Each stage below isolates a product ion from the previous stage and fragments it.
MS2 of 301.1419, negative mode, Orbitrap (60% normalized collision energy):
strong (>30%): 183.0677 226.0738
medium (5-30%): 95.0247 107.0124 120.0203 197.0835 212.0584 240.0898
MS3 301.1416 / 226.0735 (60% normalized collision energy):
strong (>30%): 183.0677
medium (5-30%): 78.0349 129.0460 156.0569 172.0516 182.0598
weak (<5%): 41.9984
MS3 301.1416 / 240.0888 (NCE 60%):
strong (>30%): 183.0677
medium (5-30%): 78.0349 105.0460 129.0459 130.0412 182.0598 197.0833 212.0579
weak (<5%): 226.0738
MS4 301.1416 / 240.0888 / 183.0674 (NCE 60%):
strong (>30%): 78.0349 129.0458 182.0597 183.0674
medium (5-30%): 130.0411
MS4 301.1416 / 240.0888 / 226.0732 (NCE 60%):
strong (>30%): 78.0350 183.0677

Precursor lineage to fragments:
C14H17N6O2-, minus C3H9NO gives C11H8N5O-
C14H17N6O2-, minus C2H7NO gives C12H10N5O-, minus C2H3NO gives C10H7N4-
C14H17N6O2-, minus C2H7NO gives C12H10N5O-, minus CH2 gives C11H8N5O-
Which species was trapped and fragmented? [M-H]-
Elemental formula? C14H18N6O2
Elucidated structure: CCn1nccc1CN(CCO)c1ncnc2onc(C)c12
